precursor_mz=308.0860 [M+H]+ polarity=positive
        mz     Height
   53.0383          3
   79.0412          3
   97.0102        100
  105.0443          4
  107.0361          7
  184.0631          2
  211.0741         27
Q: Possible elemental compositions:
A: C14H14FN3O2S (-1.1 ppm), C17H13N3OS (+2.6 ppm), C15H18NO2PS (-2.8 ppm), C11H15F2N3O3S (-4.9 ppm); 26 CHNOPSFCl formulas within 5 ppm
Q: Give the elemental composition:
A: C17H13N3OS
Q: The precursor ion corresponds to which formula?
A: C17H14N3OS+
Q: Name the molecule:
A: 2-(pyridin-3-yl)-N-(thiophen-2-ylmethyl)-1,3-benzoxazol-5-amine
Q: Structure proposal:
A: c1cncc(-c2nc3cc(NCc4cccs4)ccc3o2)c1
Q: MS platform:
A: Orbitrap ID-X
Q: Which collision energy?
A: NCE 60%
